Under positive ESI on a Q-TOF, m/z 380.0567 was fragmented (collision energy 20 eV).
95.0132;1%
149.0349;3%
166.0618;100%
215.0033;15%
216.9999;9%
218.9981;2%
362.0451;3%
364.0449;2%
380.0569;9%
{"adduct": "[M+H]+", "formula": "C17H15Cl2N3O3", "fragments": "215.0033 C10H9Cl2O+; 166.0618 C7H8N3O2+", "groups": "amide; benzene ring; furan; aryl chloride", "smiles": "O=C(CCCc1ccc(Cl)c(Cl)c1)NCc1noc(-c2ccco2)n1"}
